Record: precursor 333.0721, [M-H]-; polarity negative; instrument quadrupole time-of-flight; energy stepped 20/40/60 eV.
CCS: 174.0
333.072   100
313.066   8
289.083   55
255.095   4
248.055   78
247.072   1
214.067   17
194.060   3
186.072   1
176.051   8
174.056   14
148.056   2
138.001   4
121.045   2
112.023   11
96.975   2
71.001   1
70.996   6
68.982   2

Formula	C16H15FN2O3S
Neutral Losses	FH (hydrogen fluoride) to 313.066, CO2 (carbon dioxide) to 289.083
Smiles	Cc1nc(CC(=O)N2CCc3c(F)ccc(C(=O)O)c3C2)cs1
Name	5-fluoro-2-[2-(2-methyl-1,3-thiazol-4-yl)acetyl]-1,2,3,4-tetrahydroisoquinoline-8-carboxylic acid
